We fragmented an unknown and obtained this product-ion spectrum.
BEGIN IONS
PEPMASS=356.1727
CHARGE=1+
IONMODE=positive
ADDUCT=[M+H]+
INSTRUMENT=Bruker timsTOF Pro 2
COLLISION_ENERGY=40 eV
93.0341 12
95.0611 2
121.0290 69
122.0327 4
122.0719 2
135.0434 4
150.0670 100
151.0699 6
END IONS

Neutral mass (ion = [M+H]+): 356.1727 - 1.0073 = 355.1654 Da.
Even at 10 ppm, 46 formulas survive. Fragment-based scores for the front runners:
C15H22FN5O4 -0.4 ppm, 100%
C16H26N3O4P -1.9 ppm, 100%
C18H21N5O3 +2.8 ppm, 100%
C12H22N9O2P +5.7 ppm, 100%
Candidate C18H21N5O3 preferred (+2.8 ppm, RDBE 11); candidates such as C15H22FN5O4 achieve the same coverage only with more heteroatom kinds.
Can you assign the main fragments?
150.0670 C7H8N3O+, loss of C11H14N2O2
135.0434 C8H7O2+, loss of C10H15N5O
121.0290 C7H5O2+, loss of C11H17N5O
93.0341 C6H5O+, loss of C12H17N5O2
Fragments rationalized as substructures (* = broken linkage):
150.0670 *C(=O)Nc1cnc(CC)nc1
121.0290 *C(=O)c1cccc(O)c1
93.0341 *c1cccc(O)c1
Top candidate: N-(2-ethylpyrimidin-5-yl)-4-(3-hydroxybenzoyl)piperazine-1-carboxamide, C18H21N5O3, SMILES CCc1ncc(NC(=O)N2CCN(C(=O)c3cccc(O)c3)CC2)cn1
